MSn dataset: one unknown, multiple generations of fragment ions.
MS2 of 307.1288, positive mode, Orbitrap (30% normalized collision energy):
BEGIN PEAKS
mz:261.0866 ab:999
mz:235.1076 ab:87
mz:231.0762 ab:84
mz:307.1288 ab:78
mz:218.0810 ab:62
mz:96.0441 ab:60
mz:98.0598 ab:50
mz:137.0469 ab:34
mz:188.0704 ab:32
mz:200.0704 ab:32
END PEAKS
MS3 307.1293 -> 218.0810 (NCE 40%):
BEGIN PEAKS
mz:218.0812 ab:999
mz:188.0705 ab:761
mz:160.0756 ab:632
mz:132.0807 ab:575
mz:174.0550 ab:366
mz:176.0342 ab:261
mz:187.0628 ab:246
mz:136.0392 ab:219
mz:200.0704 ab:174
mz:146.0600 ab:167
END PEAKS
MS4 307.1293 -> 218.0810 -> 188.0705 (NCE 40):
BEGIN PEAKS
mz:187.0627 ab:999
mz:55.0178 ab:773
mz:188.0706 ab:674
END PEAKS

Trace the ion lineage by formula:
C15H19N2O5+ -(C3H7NO2)-> C12H12NO3+ -(CH2O)-> C11H10NO2+
Which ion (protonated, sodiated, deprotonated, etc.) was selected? [M+H]+
Molecular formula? C15H18N2O5
2D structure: CCOC(=O)NCC1CC(=O)N(c2ccc3c(c2)OCO3)C1
